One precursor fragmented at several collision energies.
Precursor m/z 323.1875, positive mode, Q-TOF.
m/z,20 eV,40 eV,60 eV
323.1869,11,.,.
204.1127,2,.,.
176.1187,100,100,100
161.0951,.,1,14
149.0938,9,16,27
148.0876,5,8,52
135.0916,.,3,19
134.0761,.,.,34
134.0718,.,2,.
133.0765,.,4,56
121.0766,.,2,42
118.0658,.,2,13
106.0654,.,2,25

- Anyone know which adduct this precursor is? [M+H]+
- Which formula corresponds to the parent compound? C19H22N4O
- Identify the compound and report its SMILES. Cc1ncc2c(n1)CN(C(C)C(=O)N1CCc3ccccc31)CC2
